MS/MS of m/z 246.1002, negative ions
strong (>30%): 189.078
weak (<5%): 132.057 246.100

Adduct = [M-H]-
Candidate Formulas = C6H16F3N5S (-1.5 ppm), C11H13N5O2 (+2.2 ppm), C11H21NOS2 (+4.1 ppm), C9H18N3O3P (-4.5 ppm), C6H14ClN9 (+5.7 ppm); 10 CHNOPSFCl formulas within 10 ppm
Formula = C11H13N5O2
Precursor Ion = C11H12N5O2-
Fragments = 189.078 C9H9N4O-; 132.057 C7H6N3-
Smiles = CNC(=O)N(C)C(=O)c1cnc2[nH]nc(C)c2c1
Instrument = Bruker timsTOF Pro 2
Collision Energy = 20 eV
Ccs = 158.3
